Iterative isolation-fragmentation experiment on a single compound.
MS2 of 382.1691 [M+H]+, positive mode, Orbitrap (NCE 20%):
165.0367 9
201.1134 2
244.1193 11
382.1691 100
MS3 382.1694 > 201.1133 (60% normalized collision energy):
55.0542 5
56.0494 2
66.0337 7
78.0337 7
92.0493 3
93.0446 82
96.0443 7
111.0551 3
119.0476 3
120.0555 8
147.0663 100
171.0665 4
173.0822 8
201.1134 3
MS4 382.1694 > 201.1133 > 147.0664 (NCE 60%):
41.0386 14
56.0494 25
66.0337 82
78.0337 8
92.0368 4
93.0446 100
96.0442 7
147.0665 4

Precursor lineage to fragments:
C20H24N5OS+ -(C9H11NOS)-> C11H13N4+ -(C4H6)-> C7H7N4+
formula: C20H23N5OS
smiles: C1CC(NC(=O)c2cc3c(s2)CCCC3)CCN1c1nnc2ccccn12
name: N-(1-{[1,2,4]TRIAZOLO[4,3-A]PYRIDIN-3-YL}PIPERIDIN-4-YL)-4,5,6,7-TETRAHYDRO-1-BENZOTHIOPHENE-2-CARBOXAMIDE
